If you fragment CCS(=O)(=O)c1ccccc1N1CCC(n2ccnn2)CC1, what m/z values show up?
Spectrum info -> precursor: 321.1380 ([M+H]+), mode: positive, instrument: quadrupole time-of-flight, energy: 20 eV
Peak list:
strong (>30%): 198.059 [C9H12NO2S+] 252.106 [C13H18NO2S+]
medium (5-30%): 224.074 [C11H14NO2S+] 321.139 [C15H21N4O2S+]
Ion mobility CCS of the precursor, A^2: 167.9
